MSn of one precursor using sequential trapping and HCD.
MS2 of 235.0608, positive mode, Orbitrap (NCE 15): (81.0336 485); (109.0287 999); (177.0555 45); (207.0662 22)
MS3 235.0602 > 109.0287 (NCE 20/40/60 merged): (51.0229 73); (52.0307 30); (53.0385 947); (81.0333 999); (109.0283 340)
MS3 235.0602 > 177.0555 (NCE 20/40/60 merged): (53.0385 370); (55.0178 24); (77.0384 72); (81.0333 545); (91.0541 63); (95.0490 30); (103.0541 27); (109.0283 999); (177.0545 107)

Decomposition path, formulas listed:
C12H11O5+ -(C6H6O3)-> C6H5O2+
C12H11O5+ -(C2H2O2)-> C10H9O3+
Q: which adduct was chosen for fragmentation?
[M+H]+
Molecular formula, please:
C12H10O5
Any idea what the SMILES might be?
O=Cc1ccc(COCc2ccc(C=O)o2)o1
Known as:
Cirsiumaldehyde
